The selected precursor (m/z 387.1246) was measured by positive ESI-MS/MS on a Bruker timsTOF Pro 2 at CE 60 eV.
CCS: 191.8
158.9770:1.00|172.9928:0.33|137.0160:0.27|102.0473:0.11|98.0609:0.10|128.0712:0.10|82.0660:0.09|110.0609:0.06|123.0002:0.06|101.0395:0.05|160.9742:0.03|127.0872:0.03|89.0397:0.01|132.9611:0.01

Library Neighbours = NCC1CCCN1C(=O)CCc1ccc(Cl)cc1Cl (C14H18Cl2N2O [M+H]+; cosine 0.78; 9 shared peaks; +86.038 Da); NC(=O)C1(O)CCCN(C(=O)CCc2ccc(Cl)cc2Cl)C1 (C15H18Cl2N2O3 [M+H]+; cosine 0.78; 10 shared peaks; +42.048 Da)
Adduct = [M+H]+
Neutral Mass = 386.1164
Formula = C18H24Cl2N2O3
Fragments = 128.0712 C6H10NO2+, 110.0609 C6H8NO+, 98.0609 C5H8NO+, 82.0660 C5H8N+
Smiles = C(CC)(CC)(NC(=O)C1CCC(C(=O)O)NC1)c1ccc(Cl)c(Cl)c1
